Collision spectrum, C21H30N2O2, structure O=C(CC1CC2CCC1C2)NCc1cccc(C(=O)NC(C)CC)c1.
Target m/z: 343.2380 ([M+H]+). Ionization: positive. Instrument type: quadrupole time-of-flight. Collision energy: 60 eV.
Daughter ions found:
65.0389 [0.06] "C5H5+"
67.0542 [0.10] "C5H7+"
77.0387 [0.16] "C6H5+"
79.0544 [0.19] "C6H7+"
91.0544 [1.00] "C7H7+"
95.0856 [0.13] "C7H11+"
106.0657 [0.32] "C7H8N+"
109.1016 [0.23] "C8H13+"
116.0501 [0.09] "C8H6N+"
119.0497 [0.53] "C8H7O+"
134.0605 [0.55] "C8H8NO+"
270.1493 [0.04] "C17H20NO2+"
